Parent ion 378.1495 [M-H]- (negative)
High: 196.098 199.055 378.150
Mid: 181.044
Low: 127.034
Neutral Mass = 379.1566
Candidate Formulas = C16H19F2N7O2 (-0.1 ppm), C18H25N3O4S (+0.5 ppm), C15H23F6NO3 (-3.8 ppm), C12H28Cl2FN5O3 (+3.8 ppm), C18H25F4NOS (-6.7 ppm); 86 CHNOPSFCl formulas within 10 ppm
Formula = C18H25N3O4S
Name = 1-[(4,5-dimethyl-1,3-thiazol-2-yl)carbamoyl]ethyl 1-cyclopropanecarbonylpiperidine-4-carboxylate
Smiles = Cc1nc(NC(=O)C(C)OC(=O)C2CCN(C(=O)C3CC3)CC2)sc1C
Instrument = Bruker timsTOF Pro 2
Collision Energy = 20 eV
Ccs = 193.3
